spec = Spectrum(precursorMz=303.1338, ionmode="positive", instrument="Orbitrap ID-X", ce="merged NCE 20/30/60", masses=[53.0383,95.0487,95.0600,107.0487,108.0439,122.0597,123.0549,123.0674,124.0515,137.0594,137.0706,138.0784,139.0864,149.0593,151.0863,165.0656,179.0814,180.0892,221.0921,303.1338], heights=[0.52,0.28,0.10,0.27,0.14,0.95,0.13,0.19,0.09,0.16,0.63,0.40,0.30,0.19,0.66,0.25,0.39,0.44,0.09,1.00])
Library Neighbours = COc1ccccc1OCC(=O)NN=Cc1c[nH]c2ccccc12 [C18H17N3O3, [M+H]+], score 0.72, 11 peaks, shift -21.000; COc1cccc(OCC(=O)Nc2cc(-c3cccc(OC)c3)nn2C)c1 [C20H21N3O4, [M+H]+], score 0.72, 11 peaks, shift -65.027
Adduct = [M+H]+
Candidate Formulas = C16H18N2O4 (-0.4 ppm), C13H22ClF3O2 (+1.6 ppm), C17H14N6 (-4.9 ppm); 19 CHNOPSFCl formulas within 5 ppm
Formula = C16H18N2O4
Smiles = COc1ccc(OCC(=O)NN=C(C)c2ccc(C)o2)cc1
